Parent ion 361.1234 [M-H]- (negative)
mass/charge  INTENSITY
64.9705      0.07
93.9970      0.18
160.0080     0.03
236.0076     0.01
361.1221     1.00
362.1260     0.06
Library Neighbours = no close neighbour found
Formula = C18H22N2O4S
Fragments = 160.0080 C5H6NO3S-, 93.9970 CH4NO2S-, 64.9705 HO2S-
Smiles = CNS(=O)(=O)c1cc(C(=O)NC2(c3cccc(C)c3)CCCC2)co1
Instrument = Bruker timsTOF Pro 2
Collision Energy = 20/40/60 eV combined
Ccs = 196.5
